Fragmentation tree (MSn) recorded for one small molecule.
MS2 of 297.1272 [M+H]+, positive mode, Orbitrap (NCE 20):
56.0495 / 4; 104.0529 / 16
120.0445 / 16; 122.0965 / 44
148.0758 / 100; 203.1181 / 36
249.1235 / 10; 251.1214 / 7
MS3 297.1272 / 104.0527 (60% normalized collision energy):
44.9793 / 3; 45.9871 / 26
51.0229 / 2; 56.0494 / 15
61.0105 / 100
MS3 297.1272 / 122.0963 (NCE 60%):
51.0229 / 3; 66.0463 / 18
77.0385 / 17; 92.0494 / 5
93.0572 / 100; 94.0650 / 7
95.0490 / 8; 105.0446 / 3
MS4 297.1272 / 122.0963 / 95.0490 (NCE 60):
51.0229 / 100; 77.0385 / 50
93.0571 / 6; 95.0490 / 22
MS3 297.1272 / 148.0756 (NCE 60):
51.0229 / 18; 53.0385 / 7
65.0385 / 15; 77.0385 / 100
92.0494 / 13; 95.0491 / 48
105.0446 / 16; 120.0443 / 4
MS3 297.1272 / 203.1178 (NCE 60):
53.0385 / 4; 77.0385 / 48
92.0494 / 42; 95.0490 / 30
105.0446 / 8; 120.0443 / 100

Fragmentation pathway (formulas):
C14H21N2O3S+, minus C10H11NO3 gives C4H10NS+
C14H21N2O3S+, minus C6H9NO3S gives C8H12N+
C14H21N2O3S+, minus C5H11NO2S gives C9H10NO+
C14H21N2O3S+, minus C2H6O2S gives C12H15N2O+
FORMULA: C14H20N2O3S
SMILES: CCN(C(=O)NC(CCSC)C(=O)O)c1ccccc1
